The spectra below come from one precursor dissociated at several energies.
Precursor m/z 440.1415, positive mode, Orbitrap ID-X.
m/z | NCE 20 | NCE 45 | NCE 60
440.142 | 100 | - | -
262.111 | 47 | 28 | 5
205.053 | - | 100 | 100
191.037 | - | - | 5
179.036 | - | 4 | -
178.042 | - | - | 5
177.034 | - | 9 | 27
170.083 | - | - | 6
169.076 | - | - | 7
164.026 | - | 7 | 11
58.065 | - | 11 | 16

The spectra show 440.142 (C23H24Cl2N5+) as the strongest signal at low energy, with 205.053 (C11H10ClN2+) taking its place at high energy.
PRECURSOR_TYPE: [M+H]+. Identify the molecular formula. C23H23Cl2N5. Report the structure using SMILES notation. CN(CCNc1ccnc2cc(Cl)ccc12)CCNc1ccnc2cc(Cl)ccc12.
